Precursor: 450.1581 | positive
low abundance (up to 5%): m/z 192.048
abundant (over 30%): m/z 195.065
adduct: [M+H]+
candidate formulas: C22H27NO7S (0.0 ppm), C15H33ClN3O6PS (-1.8 ppm), C16H30Cl2FN3O6 (+2.8 ppm), C21H17F2N9O (-3.5 ppm); 106 CHNOPSFCl formulas within 5 ppm
formula: C22H27NO7S
fragments: 195.065 C10H11O4+, 192.048 C10H10NOS+
groups: ester, amide, methoxy, benzene ring, thiophene
smiles: CCOC(=O)c1c(NC(=O)c2cc(OC)c(OC)c(OC)c2)sc2c1CC(C)(C)OC2
instrument: Orbitrap ID-X
collision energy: 30% (normalized)
